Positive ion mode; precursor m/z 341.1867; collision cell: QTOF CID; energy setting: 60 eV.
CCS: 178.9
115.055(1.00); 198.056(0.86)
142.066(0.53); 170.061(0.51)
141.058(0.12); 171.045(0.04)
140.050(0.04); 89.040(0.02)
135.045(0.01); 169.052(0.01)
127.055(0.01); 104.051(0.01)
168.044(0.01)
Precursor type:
[M+H]+
What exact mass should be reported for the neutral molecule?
340.1787
Candidate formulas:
C13H24N8OS (+0.1 ppm), C20H24N2O3 (+2.1 ppm), C18H26F2N2S (+2.8 ppm), C20H24F4 (-5.9 ppm), C15H24F4N2O2 (+6.0 ppm); 41 CHNOPSFCl formulas within 10 ppm
Elemental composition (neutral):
C20H24N2O3
For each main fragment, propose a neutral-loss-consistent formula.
198.056 C12H8NO2+, 170.061 C11H8NO+, 142.066 C10H8N+, 141.058 C10H7N+, 140.050 C10H6N+
Structure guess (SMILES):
COCC1CCCCN(C(=O)c2ncccc2Oc2ccccc2)C1
